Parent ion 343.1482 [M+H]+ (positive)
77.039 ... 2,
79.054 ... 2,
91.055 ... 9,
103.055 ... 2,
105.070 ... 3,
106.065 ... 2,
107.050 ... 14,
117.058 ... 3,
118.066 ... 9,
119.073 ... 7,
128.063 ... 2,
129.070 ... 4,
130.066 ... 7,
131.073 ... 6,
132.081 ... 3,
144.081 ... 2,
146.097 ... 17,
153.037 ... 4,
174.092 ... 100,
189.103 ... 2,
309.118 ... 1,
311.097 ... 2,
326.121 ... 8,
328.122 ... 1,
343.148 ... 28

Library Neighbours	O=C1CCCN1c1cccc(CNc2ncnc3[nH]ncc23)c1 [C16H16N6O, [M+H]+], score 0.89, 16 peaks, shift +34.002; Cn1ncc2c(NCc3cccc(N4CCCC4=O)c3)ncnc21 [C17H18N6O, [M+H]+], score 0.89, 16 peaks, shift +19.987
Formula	C19H22N2O2S
Diagnostic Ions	91.055 = benzyl/tropylium
Smiles	CS(=O)c1ccc(CNCc2cccc(N3CCCC3=O)c2)cc1
Instrument	Bruker timsTOF Pro 2
Collision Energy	20/40/60 eV combined
Ccs	171.9
